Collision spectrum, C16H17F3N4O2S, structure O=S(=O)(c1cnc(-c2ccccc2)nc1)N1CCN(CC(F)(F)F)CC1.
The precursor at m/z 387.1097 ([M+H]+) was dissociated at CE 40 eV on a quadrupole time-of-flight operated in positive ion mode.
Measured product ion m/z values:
99.0925: 13.3% [C5H11N2+], 104.0507: 43.5%, 117.9969: 14.9% [C3H4NO2S+], 126.0532: 100.0% [C4H7F3N+], 138.0534: 11.1% [C5H7F3N+], 148.0815: 24.4%, 155.0613: 14.4%, 157.0769: 16.6%, 165.0641: 82.7% [C6H8F3N2+], 167.0800: 39.6% [C6H10F3N2+], 223.0544: 28.1%
